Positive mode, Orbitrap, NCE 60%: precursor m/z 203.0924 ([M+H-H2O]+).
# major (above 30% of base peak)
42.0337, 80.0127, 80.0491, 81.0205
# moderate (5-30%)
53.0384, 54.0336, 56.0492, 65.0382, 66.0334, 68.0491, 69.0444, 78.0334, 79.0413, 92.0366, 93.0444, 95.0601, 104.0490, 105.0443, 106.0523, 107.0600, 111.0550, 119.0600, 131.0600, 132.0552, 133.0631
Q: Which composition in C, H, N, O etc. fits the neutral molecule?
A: C10H12N4O2
Q: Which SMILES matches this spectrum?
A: Cc1cnn(-c2c(C(=O)O)c(C)nn2C)c1
